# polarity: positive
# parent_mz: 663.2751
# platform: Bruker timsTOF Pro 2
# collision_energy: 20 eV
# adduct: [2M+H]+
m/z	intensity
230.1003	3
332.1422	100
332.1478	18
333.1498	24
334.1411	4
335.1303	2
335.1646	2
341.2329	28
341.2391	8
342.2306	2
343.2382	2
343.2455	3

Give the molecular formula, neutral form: C17H21N3O2S. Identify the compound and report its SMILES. Cc1cc(CNc2cccc(C(=O)N3CCSCC3)c2C)no1.
